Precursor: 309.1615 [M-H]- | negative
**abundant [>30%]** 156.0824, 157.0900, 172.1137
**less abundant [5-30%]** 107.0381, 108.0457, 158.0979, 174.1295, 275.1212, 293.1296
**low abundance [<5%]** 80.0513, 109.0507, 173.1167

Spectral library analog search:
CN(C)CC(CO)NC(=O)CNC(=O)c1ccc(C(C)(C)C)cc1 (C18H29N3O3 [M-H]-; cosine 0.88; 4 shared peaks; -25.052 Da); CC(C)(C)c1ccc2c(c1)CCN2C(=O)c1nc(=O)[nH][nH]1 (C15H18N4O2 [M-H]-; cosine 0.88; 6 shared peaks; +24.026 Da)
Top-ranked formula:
C19H22N2O2
Functional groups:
amide, benzene ring, pyridine
Deduced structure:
Cc1cc(=O)c(C(=O)N2CCc3cc(C(C)(C)C)ccc32)c[nH]1
What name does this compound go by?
5-(5-tert-butyl-2,3-dihydro-1H-indole-1-carbonyl)-2-methyl-1,4-dihydropyridin-4-one
Instrument:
Bruker timsTOF Pro 2
CE:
60 eV
Collision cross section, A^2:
185.9
